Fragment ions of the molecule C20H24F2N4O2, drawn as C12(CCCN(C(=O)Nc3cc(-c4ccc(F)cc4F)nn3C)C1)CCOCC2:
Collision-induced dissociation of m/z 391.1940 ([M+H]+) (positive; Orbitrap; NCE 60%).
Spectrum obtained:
69.0444; 2% | 83.0236; 9% | 93.0695; 2% | 140.0304; 2% | 149.0231; 5% | 156.1380; 5% | 166.0463; 2% | 167.0413; 3% | 168.0256; 2% | 181.0207; 3% | 193.0574; 3% | 236.0632; 100%.
